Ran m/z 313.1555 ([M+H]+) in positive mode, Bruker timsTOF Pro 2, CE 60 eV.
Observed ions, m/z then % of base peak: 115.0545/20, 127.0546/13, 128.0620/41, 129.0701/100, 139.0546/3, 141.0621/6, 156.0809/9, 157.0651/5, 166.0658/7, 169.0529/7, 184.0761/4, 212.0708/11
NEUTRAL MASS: 312.1474
PRECURSOR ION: C18H21N2O3+
FORMULA: C18H20N2O3
GROUPS: amide, benzene ring, pyridine
SMILES: Cc1[nH]c(=O)c(C(=O)NCC2CCCO2)cc1-c1ccccc1
NAME: 6-methyl-2-oxo-N-{[(2R)-oxolan-2-yl]methyl}-5-phenyl-1,2-dihydropyridine-3-carboxamide
